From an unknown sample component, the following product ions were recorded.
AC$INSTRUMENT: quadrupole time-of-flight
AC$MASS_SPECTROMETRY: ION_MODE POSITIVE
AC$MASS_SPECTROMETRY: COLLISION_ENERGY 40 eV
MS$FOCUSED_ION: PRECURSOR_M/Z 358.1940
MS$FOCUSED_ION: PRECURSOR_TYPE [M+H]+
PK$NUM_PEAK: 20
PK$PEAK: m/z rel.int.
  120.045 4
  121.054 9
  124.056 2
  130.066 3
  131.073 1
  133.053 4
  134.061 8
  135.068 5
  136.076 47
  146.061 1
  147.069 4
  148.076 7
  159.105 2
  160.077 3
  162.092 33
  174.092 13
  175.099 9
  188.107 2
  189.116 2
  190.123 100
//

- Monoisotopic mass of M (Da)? 357.1853
- Ion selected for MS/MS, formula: C20H25FN3O2+
- MolecularFormula: C20H24FN3O2
- Groups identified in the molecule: amide; methoxy; secondary amine; aniline nitrogen; benzene ring; piperidine; aryl fluoride
- Top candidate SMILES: COc1ccccc1N1CCC(NC(C(N)=O)c2ccc(F)cc2)CC1
